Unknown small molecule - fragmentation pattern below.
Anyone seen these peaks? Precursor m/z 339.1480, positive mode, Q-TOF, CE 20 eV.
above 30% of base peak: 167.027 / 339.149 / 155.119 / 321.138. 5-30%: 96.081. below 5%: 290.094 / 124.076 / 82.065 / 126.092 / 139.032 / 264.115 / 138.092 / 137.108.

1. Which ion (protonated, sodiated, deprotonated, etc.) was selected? [M+H]+
2. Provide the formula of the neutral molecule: C17H23ClN2O3
3. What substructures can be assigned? amide; alcohol; benzene ring; piperidine; aryl chloride
4. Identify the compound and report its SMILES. CNC(=O)CC1(O)CCCN(C(=O)c2cc(C)c(Cl)cc2C)C1
